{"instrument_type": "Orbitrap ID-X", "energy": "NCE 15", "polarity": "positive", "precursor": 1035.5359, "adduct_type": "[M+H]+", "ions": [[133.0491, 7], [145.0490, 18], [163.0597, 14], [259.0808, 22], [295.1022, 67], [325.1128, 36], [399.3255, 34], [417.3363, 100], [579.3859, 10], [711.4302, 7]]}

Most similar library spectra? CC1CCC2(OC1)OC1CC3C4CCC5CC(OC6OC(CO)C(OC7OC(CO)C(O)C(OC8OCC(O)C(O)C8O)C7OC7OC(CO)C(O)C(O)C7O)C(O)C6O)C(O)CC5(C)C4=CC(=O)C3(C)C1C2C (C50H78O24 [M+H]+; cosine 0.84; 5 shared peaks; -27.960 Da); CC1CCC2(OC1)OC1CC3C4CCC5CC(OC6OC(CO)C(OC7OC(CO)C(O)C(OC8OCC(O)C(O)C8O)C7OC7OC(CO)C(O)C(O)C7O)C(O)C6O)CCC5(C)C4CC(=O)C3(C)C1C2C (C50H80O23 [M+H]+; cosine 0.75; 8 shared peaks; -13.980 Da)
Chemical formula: C50H82O22
Formula, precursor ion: C50H83O22+
Natural-product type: Terpenoids; Steroids
Which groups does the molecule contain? alcohol, glycoside, steroid-type tetracycle
Top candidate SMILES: CC1CCC2(OC1)OC1CC3C4CCC5CC(OC6OC(CO)C(OC7OC(COC8OCC(O)C(O)C8O)C(OC8OC(CO)C(O)C(O)C8O)C(O)C7O)C(O)C6O)CCC5(C)C4CCC3(C)C1C2C
Taxa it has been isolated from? Asparagus filicinus
